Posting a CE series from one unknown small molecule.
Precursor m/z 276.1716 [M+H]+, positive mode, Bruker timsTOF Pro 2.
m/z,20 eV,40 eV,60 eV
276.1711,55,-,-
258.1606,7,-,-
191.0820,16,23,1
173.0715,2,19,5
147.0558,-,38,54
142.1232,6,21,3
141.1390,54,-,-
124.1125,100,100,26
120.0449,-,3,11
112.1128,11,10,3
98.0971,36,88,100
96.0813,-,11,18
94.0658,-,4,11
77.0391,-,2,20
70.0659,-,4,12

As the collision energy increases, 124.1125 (C8H14N+) gives way to 98.0971 (C6H12N+) as the dominant ion.
{"fragments": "191.0820 C10H11N2O2+, 173.0715 C10H9N2O+, 147.0558 C8H7N2O+, 142.1232 C8H16NO+, 141.1390 C8H17N2+, 124.1125 C8H14N+, 120.0449 C7H6NO+, 112.1128 C7H14N+", "formula": "C15H21N3O2", "smiles": "C(Nc1nc2ccccc2o1)C(O)CN1CCCCC1"}
